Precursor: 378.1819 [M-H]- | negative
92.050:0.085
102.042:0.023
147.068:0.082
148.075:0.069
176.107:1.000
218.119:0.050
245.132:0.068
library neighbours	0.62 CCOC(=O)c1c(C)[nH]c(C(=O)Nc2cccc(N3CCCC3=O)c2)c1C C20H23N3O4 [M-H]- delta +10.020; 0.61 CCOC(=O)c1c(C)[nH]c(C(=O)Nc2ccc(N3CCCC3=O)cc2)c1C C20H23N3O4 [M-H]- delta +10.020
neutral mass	379.1896
formula	C22H25N3O3
precursor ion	C22H24N3O3-
smiles	CCN(CC)C(=O)c1ccc(C(=O)NC2CCN(c3ccccc3)C2=O)cc1
name	N1,N1-diethyl-N4-(2-oxo-1-phenylpyrrolidin-3-yl)benzene-1,4-dicarboxamide
instrument	Bruker timsTOF Pro 2
collision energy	60 eV
ccs	207.5
